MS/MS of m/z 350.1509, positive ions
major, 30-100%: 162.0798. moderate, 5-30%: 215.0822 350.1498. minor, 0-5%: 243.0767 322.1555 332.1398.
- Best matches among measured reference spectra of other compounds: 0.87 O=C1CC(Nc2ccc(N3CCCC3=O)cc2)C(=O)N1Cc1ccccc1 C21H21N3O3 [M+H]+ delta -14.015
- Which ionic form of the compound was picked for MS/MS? [M+H]+
- Neutral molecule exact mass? 349.1426
- Possible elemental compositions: C20H19N3O3 (+2.8 ppm), C15H28ClN3S2 (+6.6 ppm), C13H24FN5OS2 (+8.6 ppm); 64 CHNOPSFCl formulas within 10 ppm
- Which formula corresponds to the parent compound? C20H19N3O3
- Top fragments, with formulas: 322.1555 C19H20N3O2+; 215.0822 C12H11N2O2+; 162.0798 C9H10N2O+
- Neutral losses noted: CO (carbon monoxide) to 322.1555
- Molecular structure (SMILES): Cc1ccc(N2C(=O)CC(Nc3ccc4c(c3)CCC(=O)N4)C2=O)cc1
- What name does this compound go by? 1-(4-methylphenyl)-3-[(2-oxo-1,2,3,4-tetrahydroquinolin-6-yl)amino]pyrrolidine-2,5-dione
- Instrument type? Bruker timsTOF Pro 2
- Energy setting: 20 eV
- CCS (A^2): 194.1
